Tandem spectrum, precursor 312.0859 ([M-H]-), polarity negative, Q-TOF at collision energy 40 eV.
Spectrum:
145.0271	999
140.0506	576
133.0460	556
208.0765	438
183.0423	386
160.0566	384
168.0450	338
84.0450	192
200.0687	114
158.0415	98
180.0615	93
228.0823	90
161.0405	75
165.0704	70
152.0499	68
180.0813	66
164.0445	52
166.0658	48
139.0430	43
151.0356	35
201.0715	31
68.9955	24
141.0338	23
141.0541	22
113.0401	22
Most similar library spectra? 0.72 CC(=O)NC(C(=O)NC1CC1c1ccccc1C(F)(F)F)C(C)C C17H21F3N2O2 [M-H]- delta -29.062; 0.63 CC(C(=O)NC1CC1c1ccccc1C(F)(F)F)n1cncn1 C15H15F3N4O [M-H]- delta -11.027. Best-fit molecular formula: C15H14F3NO3. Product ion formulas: 208.0765 C14H10NO-, 183.0423 C10H6F3-, 168.0450 C11H6NO-, 160.0566 C10H7FN-, 145.0271 C7H4F3-, 140.0506 C10H6N-, 133.0460 C9H6F-, 84.0450 C4H6NO-. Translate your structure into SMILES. O=C(O)C1(C(=O)NC2CC2c2ccccc2C(F)(F)F)CC1.
